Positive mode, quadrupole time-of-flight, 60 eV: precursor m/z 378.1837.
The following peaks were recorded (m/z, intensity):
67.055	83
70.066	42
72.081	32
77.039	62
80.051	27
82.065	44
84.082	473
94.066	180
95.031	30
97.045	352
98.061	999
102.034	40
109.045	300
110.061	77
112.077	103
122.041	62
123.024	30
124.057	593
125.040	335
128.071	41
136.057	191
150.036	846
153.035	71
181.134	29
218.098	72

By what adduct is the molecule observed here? [M+H]+
Elemental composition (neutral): C19H24FN3O4
Major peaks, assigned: 150.036 C8H5FNO+; 124.057 C7H7FN+; 98.061 C5H8NO+
What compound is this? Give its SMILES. O=C(NC(C(=O)O)c1ccccc1F)C1CCCN(C(=O)N2CCCC2)C1
